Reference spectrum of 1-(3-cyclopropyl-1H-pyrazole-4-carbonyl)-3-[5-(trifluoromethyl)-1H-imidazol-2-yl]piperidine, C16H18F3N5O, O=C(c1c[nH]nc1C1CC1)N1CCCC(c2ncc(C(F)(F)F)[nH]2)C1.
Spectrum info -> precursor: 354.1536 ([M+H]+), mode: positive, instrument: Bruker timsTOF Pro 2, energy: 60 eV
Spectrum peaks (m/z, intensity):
191.080 100 (C8H10F3N2+), 80.050 65, 107.061 59 (C6H7N2+), 171.073 43 (C8H9F2N2+), 149.033 25 (C5H4F3N2+), 135.056 16 (C7H7N2O+), 163.048 7 (C6H6F3N2+), 220.106 7 (C9H13F3N3+)
Collision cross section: 177.1
